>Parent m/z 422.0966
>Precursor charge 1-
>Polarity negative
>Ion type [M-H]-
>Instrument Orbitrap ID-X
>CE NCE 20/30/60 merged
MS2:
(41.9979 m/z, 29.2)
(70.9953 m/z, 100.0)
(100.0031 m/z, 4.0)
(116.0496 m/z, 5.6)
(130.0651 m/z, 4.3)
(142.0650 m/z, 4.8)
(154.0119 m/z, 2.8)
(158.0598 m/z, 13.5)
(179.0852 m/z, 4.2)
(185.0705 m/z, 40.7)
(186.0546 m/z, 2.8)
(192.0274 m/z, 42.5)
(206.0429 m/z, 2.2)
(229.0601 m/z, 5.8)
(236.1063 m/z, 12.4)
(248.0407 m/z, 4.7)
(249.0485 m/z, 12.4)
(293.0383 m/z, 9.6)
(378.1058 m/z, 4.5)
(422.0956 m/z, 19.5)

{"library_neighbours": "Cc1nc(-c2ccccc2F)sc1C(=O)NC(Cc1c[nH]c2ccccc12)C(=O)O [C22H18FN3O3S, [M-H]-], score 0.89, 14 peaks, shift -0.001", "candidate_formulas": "C13H24ClF2N3O6S (-0.9 ppm), C17H25Cl2FN3O2P (-1.6 ppm), C22H18FN3O3S (-3.3 ppm), C11H23F2N5O6S2 (-4.5 ppm), C12H21F3N3O8P (+4.8 ppm); 113 CHNOPSFCl formulas within 5 ppm", "formula": "C22H18FN3O3S", "fragments": "229.0601 C12H9N2O3-; 192.0274 C10H7FNS-; 185.0705 C11H9N2O-; 116.0496 C8H6N-; 41.9979 CNO-", "rdbe": "15", "smiles": "Cc1nc(-c2ccc(F)cc2)sc1C(=O)NC(Cc1c[nH]c2ccccc12)C(=O)O"}
